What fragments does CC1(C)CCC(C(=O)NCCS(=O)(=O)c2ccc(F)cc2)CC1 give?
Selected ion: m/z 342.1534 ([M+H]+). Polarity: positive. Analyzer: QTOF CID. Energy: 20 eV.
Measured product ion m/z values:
    peak 69.0704 8
    peak 111.1177 100
    peak 139.1128 13
    peak 204.0498 89
    peak 206.0467 5
    peak 342.1541 40
